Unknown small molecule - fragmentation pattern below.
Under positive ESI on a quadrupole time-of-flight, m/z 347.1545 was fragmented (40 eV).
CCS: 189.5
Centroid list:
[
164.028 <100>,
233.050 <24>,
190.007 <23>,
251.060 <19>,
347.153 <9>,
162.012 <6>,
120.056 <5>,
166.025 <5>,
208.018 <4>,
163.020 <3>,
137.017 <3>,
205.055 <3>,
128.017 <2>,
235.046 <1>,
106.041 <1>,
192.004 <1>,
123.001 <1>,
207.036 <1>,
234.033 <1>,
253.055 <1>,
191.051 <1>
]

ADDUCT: [M+H]+
FORMULA: C17H22N4O2S
SMILES: C(CNC(=O)c1cnc(-c2ncccn2)s1)OC1CCCCC1C
